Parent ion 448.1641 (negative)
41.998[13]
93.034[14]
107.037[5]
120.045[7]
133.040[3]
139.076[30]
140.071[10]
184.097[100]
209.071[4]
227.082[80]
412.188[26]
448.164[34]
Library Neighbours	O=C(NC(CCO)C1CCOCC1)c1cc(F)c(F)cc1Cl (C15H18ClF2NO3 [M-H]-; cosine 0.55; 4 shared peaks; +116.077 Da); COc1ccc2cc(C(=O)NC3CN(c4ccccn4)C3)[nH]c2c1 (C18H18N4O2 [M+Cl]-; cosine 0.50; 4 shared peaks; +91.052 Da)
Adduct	[M+Cl]-
Neutral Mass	413.1951
Formula	C22H27N3O5
Precursor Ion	C22H27ClN3O5-
Fragments	412.188 C22H26N3O5-; 227.082 C13H11N2O2-; 184.097 C9H14NO3-; 139.076 C8H11O2-; 93.034 C6H5O-
Diagnostic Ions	41.998 = cyanate
Smiles	NC(=O)c1ccccc1Oc1ccc(NC(=O)NC(CCO)C2CCOCC2)cc1
Instrument	Orbitrap ID-X
Collision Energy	stepped or merged NCE 20/30/60
